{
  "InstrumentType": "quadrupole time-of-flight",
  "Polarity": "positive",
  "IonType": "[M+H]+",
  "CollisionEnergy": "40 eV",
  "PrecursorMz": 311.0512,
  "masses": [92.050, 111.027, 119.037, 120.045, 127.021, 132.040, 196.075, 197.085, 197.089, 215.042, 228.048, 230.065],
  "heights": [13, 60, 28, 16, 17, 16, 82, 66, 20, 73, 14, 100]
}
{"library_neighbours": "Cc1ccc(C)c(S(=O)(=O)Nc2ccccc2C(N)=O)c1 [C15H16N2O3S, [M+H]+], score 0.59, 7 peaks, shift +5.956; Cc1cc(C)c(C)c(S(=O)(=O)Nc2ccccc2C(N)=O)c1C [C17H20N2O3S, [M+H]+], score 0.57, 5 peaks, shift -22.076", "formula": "C13H14N2O3S2", "name": "2-(2,5-dimethylthiophene-3-sulfonamido)benzamide", "smiles": "Cc1cc(S(=O)(=O)Nc2ccccc2C(N)=O)c(C)s1"}
